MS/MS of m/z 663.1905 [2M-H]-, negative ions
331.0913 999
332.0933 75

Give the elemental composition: C14H15F3N2O4. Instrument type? Bruker timsTOF Pro 2. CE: 20 eV. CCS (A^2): 237.5.
